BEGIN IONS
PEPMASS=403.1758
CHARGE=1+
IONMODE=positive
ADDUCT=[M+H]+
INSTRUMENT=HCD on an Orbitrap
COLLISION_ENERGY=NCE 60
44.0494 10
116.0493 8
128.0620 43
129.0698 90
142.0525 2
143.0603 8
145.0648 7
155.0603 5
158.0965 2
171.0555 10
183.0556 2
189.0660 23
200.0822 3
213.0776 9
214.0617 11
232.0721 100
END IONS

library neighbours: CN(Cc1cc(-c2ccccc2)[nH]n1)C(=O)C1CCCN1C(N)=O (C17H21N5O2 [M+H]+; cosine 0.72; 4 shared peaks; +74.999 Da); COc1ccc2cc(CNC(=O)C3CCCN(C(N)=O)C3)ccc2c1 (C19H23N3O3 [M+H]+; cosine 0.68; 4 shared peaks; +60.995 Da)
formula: C23H22N4O3
smiles: NC(=O)c1cc(C(=O)N2CCOC3(CCc4ccccc43)C2)nn1-c1ccccc1
